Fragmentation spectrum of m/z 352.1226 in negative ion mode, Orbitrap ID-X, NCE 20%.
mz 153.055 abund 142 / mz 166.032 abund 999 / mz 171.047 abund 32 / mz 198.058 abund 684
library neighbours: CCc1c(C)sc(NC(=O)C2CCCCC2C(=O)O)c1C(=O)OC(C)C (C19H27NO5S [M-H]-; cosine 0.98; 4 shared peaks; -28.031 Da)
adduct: [M-H]-
candidate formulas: C17H23NO5S (+0.5 ppm), C20H20ClN3O (+1.1 ppm), C19H20N3O2P (+1.6 ppm), C10H21ClFN9S (-4.1 ppm), C19H25Cl2NO (-4.1 ppm); 36 CHNOPSFCl formulas within 5 ppm
formula: C17H23NO5S
rdbe: 7
class: Thiophene carboxylic acids and derivatives
smiles: CCCc1cc(C(=O)OC)c(NC(=O)C2CCCCC2C(=O)O)s1
